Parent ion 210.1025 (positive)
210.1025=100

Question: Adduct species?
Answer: [M+H]+
Question: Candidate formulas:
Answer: C13H11N3 (-0.4 ppm), C5H15N5O2S (+2.8 ppm)
Question: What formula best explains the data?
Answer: C13H11N3
Question: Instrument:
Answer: Orbitrap ID-X
Question: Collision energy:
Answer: 20% (normalized)
